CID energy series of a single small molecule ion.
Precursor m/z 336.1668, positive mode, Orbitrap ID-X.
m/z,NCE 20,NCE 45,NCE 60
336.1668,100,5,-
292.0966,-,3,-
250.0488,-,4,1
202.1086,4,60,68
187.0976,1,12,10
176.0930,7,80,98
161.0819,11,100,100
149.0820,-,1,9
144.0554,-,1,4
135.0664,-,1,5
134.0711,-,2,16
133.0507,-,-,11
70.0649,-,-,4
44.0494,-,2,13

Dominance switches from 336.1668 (C16H18N9+) to 161.0819 (C8H9N4+) across the collision energy range.
1. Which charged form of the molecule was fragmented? [M+H]+
2. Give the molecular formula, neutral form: C16H17N9
3. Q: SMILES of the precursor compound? Cn1cnc2c(N3CCN(c4ncnc5cc[nH]c45)CC3)ncnc21
